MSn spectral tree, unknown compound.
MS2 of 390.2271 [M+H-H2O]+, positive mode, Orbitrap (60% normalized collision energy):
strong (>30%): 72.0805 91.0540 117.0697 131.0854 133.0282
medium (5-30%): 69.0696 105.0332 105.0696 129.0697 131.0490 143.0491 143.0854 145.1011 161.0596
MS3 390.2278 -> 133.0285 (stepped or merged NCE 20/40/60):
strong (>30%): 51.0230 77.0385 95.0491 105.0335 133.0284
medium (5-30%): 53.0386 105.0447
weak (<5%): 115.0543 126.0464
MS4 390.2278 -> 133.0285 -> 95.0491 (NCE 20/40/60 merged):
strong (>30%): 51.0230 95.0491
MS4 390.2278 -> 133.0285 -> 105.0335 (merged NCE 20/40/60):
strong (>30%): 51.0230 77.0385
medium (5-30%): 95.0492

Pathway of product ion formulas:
C22H32NO5+ -(C14H27NO3)-> C8H5O2+ -(CO)-> C7H5O+
Formula	C22H33NO6
Class	Organoheterocyclic compounds / Naphthofurans
Name	Berkedrimane B
Smiles	CC(=O)NC(C(=O)OC1CCC(C)(C)C2CC=C3C(=O)OCC3(O)C12C)C(C)C
Reported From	Penicillium solitum
